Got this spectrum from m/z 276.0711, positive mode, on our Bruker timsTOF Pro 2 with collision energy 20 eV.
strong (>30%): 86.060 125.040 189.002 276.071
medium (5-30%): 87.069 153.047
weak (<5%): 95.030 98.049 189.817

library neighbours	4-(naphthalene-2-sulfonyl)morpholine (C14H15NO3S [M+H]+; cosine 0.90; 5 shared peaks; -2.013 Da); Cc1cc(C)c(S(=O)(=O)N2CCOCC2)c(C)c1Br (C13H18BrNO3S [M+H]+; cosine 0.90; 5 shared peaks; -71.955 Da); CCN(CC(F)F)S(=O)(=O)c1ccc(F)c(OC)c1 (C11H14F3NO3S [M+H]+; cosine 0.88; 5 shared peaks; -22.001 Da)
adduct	[M+H]+
formula	C11H14FNO4S
fragments	189.002 C7H6FO3S+; 125.040 C7H6FO+; 87.069 C4H9NO+; 86.060 C4H8NO+
neutral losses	C4H9NO (morpholine) to 189.002
smiles	COc1cc(S(=O)(=O)N2CCOCC2)ccc1F
name	4-(4-fluoro-3-methoxybenzenesulfonyl)morpholine
